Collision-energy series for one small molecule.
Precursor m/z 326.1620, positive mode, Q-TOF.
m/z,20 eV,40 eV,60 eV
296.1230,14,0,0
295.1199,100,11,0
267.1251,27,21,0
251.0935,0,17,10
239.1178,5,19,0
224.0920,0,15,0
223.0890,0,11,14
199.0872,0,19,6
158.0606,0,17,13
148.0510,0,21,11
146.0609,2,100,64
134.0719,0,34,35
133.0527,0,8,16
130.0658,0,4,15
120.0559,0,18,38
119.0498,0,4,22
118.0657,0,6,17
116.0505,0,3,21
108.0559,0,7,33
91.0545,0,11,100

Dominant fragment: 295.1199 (C16H15N4O2+) at low energy, 91.0545 (C7H7+) at high energy.
Question: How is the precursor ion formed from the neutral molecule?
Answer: [M+H]+
Question: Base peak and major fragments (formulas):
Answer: 295.1199 C16H15N4O2+, 267.1251 C15H15N4O+, 251.0935 C14H11N4O+, 199.0872 C12H11N2O+, 158.0606 C10H8NO+, 148.0510 C7H6N3O+, 146.0609 C9H8NO+, 134.0719 C7H8N3+
Question: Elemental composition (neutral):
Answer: C17H19N5O2
Question: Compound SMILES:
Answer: CNC(=O)c1cc(C)ccc1NCc1cc(-c2cnn(C)c2)no1
